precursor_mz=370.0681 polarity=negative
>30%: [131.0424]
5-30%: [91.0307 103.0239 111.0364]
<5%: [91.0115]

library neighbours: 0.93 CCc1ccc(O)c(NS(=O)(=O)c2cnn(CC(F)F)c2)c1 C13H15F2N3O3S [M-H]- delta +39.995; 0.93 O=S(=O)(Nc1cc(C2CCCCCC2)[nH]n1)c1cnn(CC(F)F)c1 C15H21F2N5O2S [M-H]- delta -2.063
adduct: [M-H]-
formula: C15H15F2N3O4S
fragments: 131.0424 C5H5F2N2-; 111.0364 C5H4FN2-; 91.0307 C5H3N2-
smiles: O=C(O)C1CCN(S(=O)(=O)c2cnn(CC(F)F)c2)c2ccccc21
instrument: Bruker timsTOF Pro 2
collision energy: 60 eV
ccs: 169.3
